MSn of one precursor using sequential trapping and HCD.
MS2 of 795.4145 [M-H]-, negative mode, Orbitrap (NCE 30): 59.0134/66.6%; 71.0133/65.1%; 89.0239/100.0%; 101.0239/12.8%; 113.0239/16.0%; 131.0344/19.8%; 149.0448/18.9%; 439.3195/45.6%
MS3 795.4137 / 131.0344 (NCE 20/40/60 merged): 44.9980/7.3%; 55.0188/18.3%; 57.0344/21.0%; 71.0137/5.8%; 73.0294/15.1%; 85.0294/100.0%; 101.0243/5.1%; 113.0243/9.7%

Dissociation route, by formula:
C41H63O15-, minus C36H56O11 gives C5H7O4-
What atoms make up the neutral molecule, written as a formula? C41H64O15
Classify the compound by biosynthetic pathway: Terpenoids > Triterpenoids > Oleanane triterpenoids
Which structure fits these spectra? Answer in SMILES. CC1(C)CCC2(C(=O)OC3OC(CO)C(O)C(O)C3O)C(O)CC3(C)C(=CCC4C5(C)CCC(OC6OCC(O)C(O)C6O)C(C)(C(=O)O)C5CCC43C)C2C1
Identity: Dianchinenoside B
Where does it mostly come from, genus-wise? Dianthus
